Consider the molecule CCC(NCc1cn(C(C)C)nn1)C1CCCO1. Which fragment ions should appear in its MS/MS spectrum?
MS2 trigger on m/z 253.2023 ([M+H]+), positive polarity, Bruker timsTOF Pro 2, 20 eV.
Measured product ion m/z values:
strong (>30%): 225.1971 253.2026 [C13H25N4O+]
medium (5-30%): 81.0581 [C5H7N+] 96.0814 [C6H10N+] 130.1233 [C7H16NO+] 141.1143 [C6H13N4+] 155.1550
Collision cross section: 163.0
